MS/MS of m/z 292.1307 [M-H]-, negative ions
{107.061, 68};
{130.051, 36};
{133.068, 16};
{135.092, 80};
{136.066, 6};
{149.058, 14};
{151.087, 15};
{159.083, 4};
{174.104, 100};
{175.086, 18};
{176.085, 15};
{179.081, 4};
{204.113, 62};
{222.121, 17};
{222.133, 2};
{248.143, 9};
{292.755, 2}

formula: C14H19N3O4
groups: carboxylic acid, amide, morpholine, pyrimidine
smiles: Cc1ncc(C(=O)N2CCOC(C(=O)O)C2)c(C(C)C)n1
instrument: Bruker timsTOF Pro 2
collision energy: 40 eV
ccs: 169.2
